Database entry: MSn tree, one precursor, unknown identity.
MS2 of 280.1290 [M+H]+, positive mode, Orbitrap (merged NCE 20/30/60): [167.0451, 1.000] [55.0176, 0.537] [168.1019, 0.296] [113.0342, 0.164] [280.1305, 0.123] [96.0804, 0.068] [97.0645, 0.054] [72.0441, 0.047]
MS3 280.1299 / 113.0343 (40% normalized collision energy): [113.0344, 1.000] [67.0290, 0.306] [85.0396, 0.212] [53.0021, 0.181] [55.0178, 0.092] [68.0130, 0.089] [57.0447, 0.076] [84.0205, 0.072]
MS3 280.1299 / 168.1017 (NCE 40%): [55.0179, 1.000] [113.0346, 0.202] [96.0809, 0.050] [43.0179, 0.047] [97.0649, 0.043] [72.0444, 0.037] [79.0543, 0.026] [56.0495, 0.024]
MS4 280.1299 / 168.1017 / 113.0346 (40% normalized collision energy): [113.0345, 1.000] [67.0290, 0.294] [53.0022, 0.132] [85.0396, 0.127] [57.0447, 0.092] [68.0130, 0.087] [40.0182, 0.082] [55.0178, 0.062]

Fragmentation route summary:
C13H18N3O4+, minus C9H13NO2 gives C4H5N2O2+
C13H18N3O4+, minus C4H4N2O2 gives C9H14NO2+
Q: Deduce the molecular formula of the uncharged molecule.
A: C13H17N3O4
Q: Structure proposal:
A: O=C(CCn1[nH]c(=O)ccc1=O)N1CCC2CC2(O)C1
